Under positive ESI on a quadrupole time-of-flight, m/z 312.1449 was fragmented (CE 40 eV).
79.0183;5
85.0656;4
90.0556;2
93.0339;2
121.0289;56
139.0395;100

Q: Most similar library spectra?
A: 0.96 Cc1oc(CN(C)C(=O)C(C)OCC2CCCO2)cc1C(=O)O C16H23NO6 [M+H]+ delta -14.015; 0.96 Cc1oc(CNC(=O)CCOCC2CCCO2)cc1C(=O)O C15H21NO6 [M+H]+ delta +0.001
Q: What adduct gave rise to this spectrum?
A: [M+H]+
Q: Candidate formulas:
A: C15H21NO6 (+2.4 ppm), C9H22FN7S2 (+4.5 ppm), C10H19F2N5O4 (-9.3 ppm); 24 CHNOPSFCl formulas within 10 ppm
Q: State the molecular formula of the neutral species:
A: C15H21NO6
Q: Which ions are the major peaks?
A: 139.0395 C7H7O3+; 121.0289 C7H5O2+; 85.0656 C5H9O+; 79.0183 C5H3O+
Q: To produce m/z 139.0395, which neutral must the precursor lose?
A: C8H15NO3
Q: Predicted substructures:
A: carboxylic acid, amide, furan
Q: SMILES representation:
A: C(OCC1CCCO1)C(=O)N(C)Cc1cc(C(=O)O)c(C)o1
